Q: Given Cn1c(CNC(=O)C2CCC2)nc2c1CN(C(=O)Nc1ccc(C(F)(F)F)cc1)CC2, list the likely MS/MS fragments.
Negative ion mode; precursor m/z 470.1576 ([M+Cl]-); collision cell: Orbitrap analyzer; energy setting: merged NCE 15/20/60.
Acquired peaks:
mz,intensity,formula
41.998,18,CNO-
98.060,38,C5H8NO-
112.985,6,
117.045,6,C7H5N2-
133.064,17,C7H7N3-
148.087,50,C8H10N3-
160.037,17,C7H5F3N-
186.016,28,
245.140,7,C13H17N4O-
247.155,6,C13H19N4O-
283.134,7,
434.181,100,
470.158,20,
